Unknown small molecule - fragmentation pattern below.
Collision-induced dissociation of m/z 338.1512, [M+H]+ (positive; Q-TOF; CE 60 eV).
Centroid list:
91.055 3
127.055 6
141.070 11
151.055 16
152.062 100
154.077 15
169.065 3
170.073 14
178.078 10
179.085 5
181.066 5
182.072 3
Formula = C19H19N3O3
Rdbe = 12
Smiles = c1cc(OC(C)C(=O)NCc2nc(C)no2)ccc1-c1ccccc1
